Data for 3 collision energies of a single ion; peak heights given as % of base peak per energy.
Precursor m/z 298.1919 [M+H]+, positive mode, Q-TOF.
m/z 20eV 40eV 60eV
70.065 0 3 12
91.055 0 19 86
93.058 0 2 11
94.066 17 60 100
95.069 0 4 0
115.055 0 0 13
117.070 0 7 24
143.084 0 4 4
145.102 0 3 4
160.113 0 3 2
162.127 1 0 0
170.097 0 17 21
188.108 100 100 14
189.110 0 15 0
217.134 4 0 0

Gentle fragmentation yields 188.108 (C12H14NO+) as the main ion, while stronger fragmentation makes 94.066 (C6H8N+) the main ion.
{"formula": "C18H23N3O", "smiles": "Cn1ccc(CNC(=O)N2CCCC2Cc2ccccc2)c1"}
